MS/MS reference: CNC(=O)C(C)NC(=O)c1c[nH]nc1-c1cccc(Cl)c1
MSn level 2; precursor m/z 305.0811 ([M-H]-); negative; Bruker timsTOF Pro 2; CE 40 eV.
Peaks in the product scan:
major [> 30 %] | 177.023 [C9H6ClN2-]	202.018 [C10H5ClN3-]
moderate [5–30 %] | 101.072 [C4H9N2O-]	127.051 [C5H7N2O2-]	148.008	246.043 [C12H9ClN3O-]	272.048 [C13H9ClN4O-]
minor [≤ 5 %] | 203.038	195.044	176.015	166.041 [C10H4N3-]	112.027
